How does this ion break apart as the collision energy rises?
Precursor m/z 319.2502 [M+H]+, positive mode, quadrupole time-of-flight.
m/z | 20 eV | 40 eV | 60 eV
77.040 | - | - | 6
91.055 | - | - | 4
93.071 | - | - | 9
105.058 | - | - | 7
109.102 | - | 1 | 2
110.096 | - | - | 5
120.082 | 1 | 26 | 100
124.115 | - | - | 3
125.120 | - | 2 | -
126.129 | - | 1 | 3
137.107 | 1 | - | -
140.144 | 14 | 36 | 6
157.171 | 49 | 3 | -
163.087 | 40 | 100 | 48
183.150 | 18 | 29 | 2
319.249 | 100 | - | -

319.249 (C18H31N4O+) dominates at low energy and 120.082 (C8H10N+) at high energy.
1. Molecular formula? C18H30N4O
2. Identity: 1-[(4,6-dimethylpyridin-3-yl)methyl]-3-[(1,3,3-trimethylpiperidin-2-yl)methyl]urea
3. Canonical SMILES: Cc1cc(C)c(CNC(=O)NCC2N(C)CCCC2(C)C)cn1
